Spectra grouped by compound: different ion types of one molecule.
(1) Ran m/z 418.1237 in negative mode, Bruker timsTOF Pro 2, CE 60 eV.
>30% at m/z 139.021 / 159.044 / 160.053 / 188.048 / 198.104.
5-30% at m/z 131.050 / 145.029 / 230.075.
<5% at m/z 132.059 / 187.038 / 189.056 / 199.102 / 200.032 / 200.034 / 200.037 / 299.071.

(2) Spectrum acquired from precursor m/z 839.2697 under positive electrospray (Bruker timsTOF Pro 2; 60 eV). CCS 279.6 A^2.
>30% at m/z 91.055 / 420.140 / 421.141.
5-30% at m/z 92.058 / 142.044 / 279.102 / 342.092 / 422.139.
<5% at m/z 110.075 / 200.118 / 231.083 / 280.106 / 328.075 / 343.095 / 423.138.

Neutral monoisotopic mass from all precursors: 419.1310 from 418.1237 as [M-H]-, 419.1312 from 839.2697 as [2M+H]+.
FORMULA: C23H21N3O3S
FRAGMENTS: from the [M-H]- precursor, 230.075 C12H12N3S-; 198.104 C12H12N3-; 159.044 C10H7O2-; 145.029 C9H5O2-; 131.050 C9H7O-
SMILES: Cc1c(O)ccc2c(CSc3nnc(C4CC4)n3Cc3ccccc3)cc(=O)oc12
NAME: 4-{[(4-benzyl-5-cyclopropyl-4H-1,2,4-triazol-3-yl)sulfanyl]methyl}-7-hydroxy-8-methyl-2H-chromen-2-one
